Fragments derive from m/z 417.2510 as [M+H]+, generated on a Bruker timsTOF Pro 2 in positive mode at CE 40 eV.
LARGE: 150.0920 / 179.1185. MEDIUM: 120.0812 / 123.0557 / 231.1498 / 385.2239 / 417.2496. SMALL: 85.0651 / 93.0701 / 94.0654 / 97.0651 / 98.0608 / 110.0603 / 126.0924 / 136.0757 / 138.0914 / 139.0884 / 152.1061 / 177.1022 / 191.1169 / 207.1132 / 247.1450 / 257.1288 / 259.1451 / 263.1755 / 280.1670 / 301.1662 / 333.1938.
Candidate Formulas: C22H32N4O4 (+3.3 ppm), C19H36N4O4S (-4.8 ppm), C18H36F3N2O3P (+5.2 ppm), C23H33FN4S (+6.6 ppm); 71 CHNOPSFCl formulas within 10 ppm
Formula: C22H32N4O4
Fragments: 231.1498 C14H19N2O+, 179.1185 C10H15N2O+, 150.0920 C9H12NO+
Groups: methoxy, tertiary amine, pyridine, piperidine
Smiles: COc1c(C)cnc(CN2CCC(OC)(c3nc(C4CCOCC4)no3)CC2)c1C
Name: 4-methoxy-2-({4-methoxy-4-[3-(oxan-4-yl)-1,2,4-oxadiazol-5-yl]piperidin-1-yl}methyl)-3,5-dimethylpyridine
